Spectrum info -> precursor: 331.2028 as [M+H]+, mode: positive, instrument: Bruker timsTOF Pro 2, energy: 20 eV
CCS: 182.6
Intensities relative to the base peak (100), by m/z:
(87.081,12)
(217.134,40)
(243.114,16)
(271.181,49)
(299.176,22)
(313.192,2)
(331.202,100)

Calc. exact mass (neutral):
330.1943
Formula, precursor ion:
C19H27N2O3+
Assign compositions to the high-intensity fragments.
299.176 C18H23N2O2+; 271.181 C17H23N2O+; 217.134 C13H17N2O+
m/z 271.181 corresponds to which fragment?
C17H23N2O+
Identify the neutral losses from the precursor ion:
CH4O (methanol) to 299.176
Assigned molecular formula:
C19H26N2O3
Degrees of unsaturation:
8
Groups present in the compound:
amide, methoxy, benzene ring, piperidine
Suggested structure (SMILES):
CCCC(OC)C(=O)N1CCC(c2nc3cccc(C)c3o2)CC1
